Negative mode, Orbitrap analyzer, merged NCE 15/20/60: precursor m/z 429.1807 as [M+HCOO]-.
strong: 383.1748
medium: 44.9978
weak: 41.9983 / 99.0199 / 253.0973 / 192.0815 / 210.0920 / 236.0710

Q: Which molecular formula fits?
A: C25H24N2O2
Q: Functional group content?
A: amide; benzene ring
Q: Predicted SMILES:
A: O=C(CNC(=O)c1ccc(-c2ccccc2)cc1)NC1CCCc2ccccc21
